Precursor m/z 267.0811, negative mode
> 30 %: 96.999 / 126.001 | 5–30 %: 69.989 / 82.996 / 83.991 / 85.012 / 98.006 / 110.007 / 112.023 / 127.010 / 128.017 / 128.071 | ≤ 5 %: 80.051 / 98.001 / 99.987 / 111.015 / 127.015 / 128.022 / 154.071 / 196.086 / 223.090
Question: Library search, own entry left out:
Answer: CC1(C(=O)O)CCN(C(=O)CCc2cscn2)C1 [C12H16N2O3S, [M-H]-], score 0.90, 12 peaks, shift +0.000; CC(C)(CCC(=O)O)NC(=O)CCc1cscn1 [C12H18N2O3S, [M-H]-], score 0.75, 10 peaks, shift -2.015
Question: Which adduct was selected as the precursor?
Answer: [M-H]-
Question: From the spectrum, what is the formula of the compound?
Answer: C12H16N2O3S
Question: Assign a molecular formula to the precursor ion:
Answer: C12H15N2O3S-
Question: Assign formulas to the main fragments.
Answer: 128.071 C6H10NO2-, 112.023 C5H6NS-, 110.007 C5H4NS-, 96.999 C4H3NS-, 82.996 C4H3S-
Question: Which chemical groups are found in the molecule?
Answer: carboxylic acid, amide, piperidine, thiazole
Question: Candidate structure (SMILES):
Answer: O=C(O)C1CCCN(C(=O)CCc2cscn2)C1
Question: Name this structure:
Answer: 1-[3-(1,3-thiazol-4-yl)propanoyl]piperidine-3-carboxylic acid
Question: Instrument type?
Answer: Bruker timsTOF Pro 2
Question: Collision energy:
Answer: 60 eV
Question: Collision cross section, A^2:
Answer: 160.2
